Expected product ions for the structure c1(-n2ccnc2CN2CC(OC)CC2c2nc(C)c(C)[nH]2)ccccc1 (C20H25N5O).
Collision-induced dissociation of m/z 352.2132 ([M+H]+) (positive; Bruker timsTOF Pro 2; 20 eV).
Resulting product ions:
(97.077 | 4.4) [C5H9N2+]
(147.092 | 5.3) [C9H11N2+]
(157.077 | 31.7) [C10H9N2+]
(208.146 | 3.4) [C11H18N3O+]
(224.119 | 43.9) [C14H14N3+]
(253.146 | 2.6)
(256.145 | 53.5) [C15H18N3O+]
(320.187 | 4.1) [C19H22N5+]
(352.214 | 100.0) [C20H26N5O+]
